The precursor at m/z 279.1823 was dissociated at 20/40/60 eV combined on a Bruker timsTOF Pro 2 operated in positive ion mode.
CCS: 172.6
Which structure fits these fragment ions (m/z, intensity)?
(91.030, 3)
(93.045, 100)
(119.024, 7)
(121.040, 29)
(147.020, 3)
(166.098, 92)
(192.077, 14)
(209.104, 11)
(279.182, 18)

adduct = [M+H]+
formula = C14H22N4O2
smiles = CN(C)C(=O)c1cccc(NC(=O)NC(CC)CC)n1
